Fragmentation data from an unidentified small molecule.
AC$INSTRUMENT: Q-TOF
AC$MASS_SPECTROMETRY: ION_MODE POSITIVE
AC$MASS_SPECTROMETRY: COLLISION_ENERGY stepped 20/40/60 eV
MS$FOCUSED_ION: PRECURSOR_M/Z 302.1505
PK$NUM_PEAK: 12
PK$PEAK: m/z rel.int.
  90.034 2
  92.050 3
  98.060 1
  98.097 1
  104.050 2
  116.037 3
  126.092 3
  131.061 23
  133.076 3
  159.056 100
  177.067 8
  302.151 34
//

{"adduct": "[M+H]+", "formula": "C16H19N3O3", "name": "(1-ethyl-5-oxopyrrolidin-3-yl)methyl 1-methyl-1H-1,3-benzodiazole-5-carboxylate", "smiles": "CCN1CC(COC(=O)c2ccc3c(c2)ncn3C)CC1=O"}
